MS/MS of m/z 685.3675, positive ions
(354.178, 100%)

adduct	[2M+Na]+
neutral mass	331.1896
formula	C18H25N3O3
instrument	Bruker timsTOF Pro 2
collision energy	20 eV
ccs	253.3
